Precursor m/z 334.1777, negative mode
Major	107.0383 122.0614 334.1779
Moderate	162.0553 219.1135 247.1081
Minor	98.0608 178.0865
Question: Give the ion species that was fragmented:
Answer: [M-H]-
Question: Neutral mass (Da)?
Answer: 335.1845
Question: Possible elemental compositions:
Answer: C17H31ClFNS (0.0 ppm), C17H25N3O4 (+1.4 ppm), C15H27F2N3OS (+2.0 ppm), C11H26N7O3P (+4.5 ppm), C14H29N3O4S (-8.7 ppm); 26 CHNOPSFCl formulas within 10 ppm
Question: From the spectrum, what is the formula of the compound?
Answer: C17H25N3O4
Question: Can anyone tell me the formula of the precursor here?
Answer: C17H24N3O4-
Question: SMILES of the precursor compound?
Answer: COc1cccc(NC(=O)C(C)N(C)CC(=O)N2CCOCC2)c1
Question: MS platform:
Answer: Bruker timsTOF Pro 2
Question: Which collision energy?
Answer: 20/40/60 eV combined
Question: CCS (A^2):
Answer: 182.5
